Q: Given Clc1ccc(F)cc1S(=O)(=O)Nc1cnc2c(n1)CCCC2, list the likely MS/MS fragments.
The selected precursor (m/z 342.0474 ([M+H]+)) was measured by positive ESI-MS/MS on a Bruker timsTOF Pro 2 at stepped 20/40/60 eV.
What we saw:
342.048	100	C14H14ClFN3O2S+
149.095	40
122.085	39
94.053	49	C5H6N2+
Ion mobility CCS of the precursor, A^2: 175.1
